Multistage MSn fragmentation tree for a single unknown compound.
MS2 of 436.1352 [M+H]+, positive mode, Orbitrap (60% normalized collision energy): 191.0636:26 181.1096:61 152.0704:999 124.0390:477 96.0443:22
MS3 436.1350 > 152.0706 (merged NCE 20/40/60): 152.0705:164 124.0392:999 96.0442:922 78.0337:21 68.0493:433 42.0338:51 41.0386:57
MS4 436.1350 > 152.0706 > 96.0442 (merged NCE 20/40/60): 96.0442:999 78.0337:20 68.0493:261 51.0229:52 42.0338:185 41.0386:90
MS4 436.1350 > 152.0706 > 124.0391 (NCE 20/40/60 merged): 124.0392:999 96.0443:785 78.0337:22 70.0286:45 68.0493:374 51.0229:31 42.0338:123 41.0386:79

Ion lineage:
C20H26N3O4S2+ -(C12H16N2O2S2)-> C8H10NO2+ -(C3H4O)-> C5H6NO+
C20H26N3O4S2+ -(C12H16N2O2S2)-> C8H10NO2+ -(C2H4)-> C6H6NO2+
formula	C20H25N3O4S2
smiles	CCOc1ccc(OCC)c(NS(=O)(=O)c2c(C)sc(C)c2-c2cc(C)[nH]n2)c1
